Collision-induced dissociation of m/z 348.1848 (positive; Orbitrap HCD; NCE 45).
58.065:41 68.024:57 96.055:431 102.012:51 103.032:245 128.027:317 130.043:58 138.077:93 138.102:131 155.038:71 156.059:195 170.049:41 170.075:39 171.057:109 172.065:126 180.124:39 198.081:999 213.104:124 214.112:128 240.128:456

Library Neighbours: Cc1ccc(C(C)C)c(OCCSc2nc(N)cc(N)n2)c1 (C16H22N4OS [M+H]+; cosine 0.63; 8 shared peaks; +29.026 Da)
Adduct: [M+H]+
Neutral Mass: 347.1780
Candidate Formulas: C15H27FN3O3P (+0.3 ppm), C17H25N5OS (-1.3 ppm), C14H23F2N5O3 (+1.8 ppm), C12H28F2N3O4P (-3.0 ppm); 17 CHNOPSFCl formulas within 5 ppm
Formula: C17H25N5OS
Rdbe: 8
Smiles: CCNc1nc(NC(C)C)nc(SCCOc2ccc(C)cc2)n1
